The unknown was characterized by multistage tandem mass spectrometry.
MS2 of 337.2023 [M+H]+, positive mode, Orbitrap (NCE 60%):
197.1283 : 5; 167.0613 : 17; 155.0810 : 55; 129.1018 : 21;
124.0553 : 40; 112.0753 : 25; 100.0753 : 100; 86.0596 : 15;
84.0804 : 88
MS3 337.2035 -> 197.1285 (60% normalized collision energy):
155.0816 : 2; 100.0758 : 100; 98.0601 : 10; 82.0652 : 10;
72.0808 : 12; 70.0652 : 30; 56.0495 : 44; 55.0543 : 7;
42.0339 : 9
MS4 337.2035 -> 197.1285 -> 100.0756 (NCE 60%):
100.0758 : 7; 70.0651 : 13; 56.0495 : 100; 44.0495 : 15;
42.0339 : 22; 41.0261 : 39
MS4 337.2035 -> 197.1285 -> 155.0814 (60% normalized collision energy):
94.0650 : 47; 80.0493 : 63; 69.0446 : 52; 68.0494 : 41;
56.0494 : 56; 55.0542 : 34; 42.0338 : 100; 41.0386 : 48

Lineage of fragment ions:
C17H26FN4O2+ -(C7H9FN2)-> C10H17N2O2+ -(C5H7NO)-> C5H10NO+
C17H26FN4O2+ -(C7H9FN2)-> C10H17N2O2+ -(C3H6)-> C7H11N2O2+
FORMULA	C17H25FN4O2
SMILES	CC(NC(=O)N1CC(C)C(N2CCOCC2)C1)c1cncc(F)c1
